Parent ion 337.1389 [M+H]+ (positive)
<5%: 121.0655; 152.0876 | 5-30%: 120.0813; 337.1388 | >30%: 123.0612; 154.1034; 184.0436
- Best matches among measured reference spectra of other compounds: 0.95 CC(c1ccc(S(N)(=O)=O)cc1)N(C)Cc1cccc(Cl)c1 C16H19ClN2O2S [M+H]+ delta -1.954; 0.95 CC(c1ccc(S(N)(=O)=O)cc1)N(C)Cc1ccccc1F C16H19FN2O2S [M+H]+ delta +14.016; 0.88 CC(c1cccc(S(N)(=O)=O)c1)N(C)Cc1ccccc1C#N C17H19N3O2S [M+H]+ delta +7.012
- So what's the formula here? C17H21FN2O2S
- Which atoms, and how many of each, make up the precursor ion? C17H22FN2O2S+
- SMILES: Cc1ccc(F)cc1CN(C)C(C)c1ccc(S(N)(=O)=O)cc1
- Instrument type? Bruker timsTOF Pro 2
- Which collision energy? 20 eV
- Collision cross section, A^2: 182.3
